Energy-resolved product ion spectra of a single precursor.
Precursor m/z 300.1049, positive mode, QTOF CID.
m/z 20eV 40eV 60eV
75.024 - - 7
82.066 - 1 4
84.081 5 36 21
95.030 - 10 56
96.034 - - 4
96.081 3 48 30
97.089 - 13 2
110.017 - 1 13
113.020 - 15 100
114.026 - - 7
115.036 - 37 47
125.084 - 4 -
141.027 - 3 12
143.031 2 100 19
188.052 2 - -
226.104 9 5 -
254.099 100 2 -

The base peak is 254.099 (C13H14F2NO2+) when the collision energy is low and 113.020 (C6H3F2+) when it is high.
adduct: [M+H]+
fragments: 254.099 C13H14F2NO2+, 143.031 C7H5F2O+, 115.036 C6H5F2+, 113.020 C6H3F2+, 97.089 C6H11N+, 96.081 C6H10N+, 95.030 C6H4F+, 84.081 C5H10N+
formula: C14H15F2NO4
name: 1-[2-(2,4-difluorophenoxy)acetamido]cyclopentane-1-carboxylic acid
smiles: O=C(COc1ccc(F)cc1F)NC1(C(=O)O)CCCC1
